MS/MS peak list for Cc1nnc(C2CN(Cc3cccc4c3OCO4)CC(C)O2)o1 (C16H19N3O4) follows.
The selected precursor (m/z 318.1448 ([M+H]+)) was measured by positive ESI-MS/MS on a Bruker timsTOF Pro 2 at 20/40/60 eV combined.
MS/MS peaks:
#1 m/z: 77.040, h: 11
#2 m/z: 79.056, h: 4
#3 m/z: 105.034, h: 5
#4 m/z: 135.045, h: 100
#5 m/z: 318.145, h: 18
Ion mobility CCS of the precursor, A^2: 177.3
